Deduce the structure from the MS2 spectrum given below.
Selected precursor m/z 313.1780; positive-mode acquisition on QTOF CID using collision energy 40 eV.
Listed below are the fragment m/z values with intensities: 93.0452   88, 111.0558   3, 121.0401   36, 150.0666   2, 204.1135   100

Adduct [M+H]+ -> M = 313.1780 - 1.0073 = 312.1707 Da
Accurate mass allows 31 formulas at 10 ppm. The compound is C16H20N6O (+2.8 ppm, 10 rings plus double bonds).
With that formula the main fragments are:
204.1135 C11H14N3O+, loss of C5H7N3
121.0401 C6H5N2O+, loss of C10H16N4
93.0452 C5H5N2+, loss of C11H16N4O
Assign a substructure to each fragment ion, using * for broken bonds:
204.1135 *CC1CCCN1C(=O)c1cnc(C)cn1
121.0401 *C(=O)c1cnc(C)cn1
93.0452 *c1cnc(C)cn1
Taken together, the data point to Cc1cnc(C(=O)N2CCCC2Cn2cc(C3CC3)nn2)cn1 (C16H20N6O).
